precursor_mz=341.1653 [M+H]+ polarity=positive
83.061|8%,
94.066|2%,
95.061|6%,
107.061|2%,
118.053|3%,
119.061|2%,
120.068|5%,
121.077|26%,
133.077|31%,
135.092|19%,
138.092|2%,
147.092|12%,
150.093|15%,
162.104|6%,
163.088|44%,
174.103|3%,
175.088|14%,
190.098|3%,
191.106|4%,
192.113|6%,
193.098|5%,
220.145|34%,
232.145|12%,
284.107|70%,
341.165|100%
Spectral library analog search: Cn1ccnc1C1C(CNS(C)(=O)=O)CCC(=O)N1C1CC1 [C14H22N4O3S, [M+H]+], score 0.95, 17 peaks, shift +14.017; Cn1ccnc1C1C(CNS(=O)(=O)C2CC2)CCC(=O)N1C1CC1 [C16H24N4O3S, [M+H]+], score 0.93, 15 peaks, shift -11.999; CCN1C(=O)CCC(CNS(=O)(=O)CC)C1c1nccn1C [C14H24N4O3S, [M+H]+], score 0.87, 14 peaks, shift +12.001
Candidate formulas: C17H25ClF4 (-0.2 ppm), C13H29N2O4PS (-1.6 ppm), C15H24N4O3S (+3.3 ppm), C20H24N2OS (-8.6 ppm); 44 CHNOPSFCl formulas within 10 ppm
Assigned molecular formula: C15H24N4O3S
Fragment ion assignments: 284.107 C12H18N3O3S+, 220.145 C12H18N3O+, 175.088 C10H11N2O+, 163.088 C6H15N2OS+, 150.093 C9H12NO+, 135.092 C8H11N2+, 133.077 C8H9N2+, 121.077 C7H9N2+
Precursor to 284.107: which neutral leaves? C3H7N
Count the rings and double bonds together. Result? 6
Deduced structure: CCS(=O)(=O)NCC1CCC(=O)N(C2CC2)C1c1nccn1C
Instrument: Bruker timsTOF Pro 2
Energy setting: stepped 20/40/60 eV
Collision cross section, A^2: 173.3
